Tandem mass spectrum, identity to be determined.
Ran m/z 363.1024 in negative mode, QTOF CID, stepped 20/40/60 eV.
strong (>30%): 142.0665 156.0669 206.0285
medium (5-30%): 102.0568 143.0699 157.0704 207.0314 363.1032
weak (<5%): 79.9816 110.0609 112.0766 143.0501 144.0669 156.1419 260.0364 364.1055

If [M-H]- is correct, the neutral compound is 363.1024 + 1.0073 = 364.1097 Da.
Formula: C17H20N2O5S, +1.1 ppm, RDBE 9 (one of 122 candidates at 10 ppm).
Observed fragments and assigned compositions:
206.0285 C10H8NO2S-, loss of C7H11NO3
156.0669 C7H10NO3-, loss of C10H9NO2S
144.0669 C6H10NO3-, loss of C11H9NO2S
112.0766 C6H10NO-, loss of C11H9NO4S
102.0568 C4H8NO2-, loss of C13H11NO3S
Fragmentation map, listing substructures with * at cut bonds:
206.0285 *NS(=O)(=O)c1ccc2ccccc2c1
156.0669 *CCC(=O)NC(C)(C)C(=O)O
144.0669 *CC(=O)NC(C)(C)C(=O)O
112.0766 *CCC(=O)NC(*)(C)C
Candidate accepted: CC(C)(NC(=O)CCNS(=O)(=O)c1ccc2ccccc2c1)C(=O)O, C17H20N2O5S.
